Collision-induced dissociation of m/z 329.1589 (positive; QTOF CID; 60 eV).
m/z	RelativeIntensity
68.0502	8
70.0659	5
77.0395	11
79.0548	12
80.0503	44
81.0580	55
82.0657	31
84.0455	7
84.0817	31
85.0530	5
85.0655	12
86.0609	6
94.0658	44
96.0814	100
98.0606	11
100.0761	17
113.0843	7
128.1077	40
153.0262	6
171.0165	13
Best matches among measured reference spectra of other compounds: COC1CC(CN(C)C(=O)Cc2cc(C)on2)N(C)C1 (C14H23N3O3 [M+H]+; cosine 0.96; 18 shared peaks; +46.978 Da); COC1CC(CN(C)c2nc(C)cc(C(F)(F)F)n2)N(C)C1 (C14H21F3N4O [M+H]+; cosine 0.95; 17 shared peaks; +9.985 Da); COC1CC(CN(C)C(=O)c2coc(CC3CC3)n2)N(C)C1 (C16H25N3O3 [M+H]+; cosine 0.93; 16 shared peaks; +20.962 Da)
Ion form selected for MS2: [M+H]+
Neutral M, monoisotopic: 328.1511
Candidate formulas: C15H19F3N4O (+1.6 ppm), C12H29ClN4S2 (-1.8 ppm), C20H24O2S (+5.9 ppm), C9H22ClFN8O2 (-6.7 ppm); 46 CHNOPSFCl formulas within 10 ppm
Elemental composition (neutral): C15H19F3N4O
Identify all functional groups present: methoxy; tertiary amine; nitrile; pyridine; pyrrolidine; trifluoromethyl
In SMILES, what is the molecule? COC1CC(CN(C)c2nc(C(F)(F)F)ccc2C#N)N(C)C1
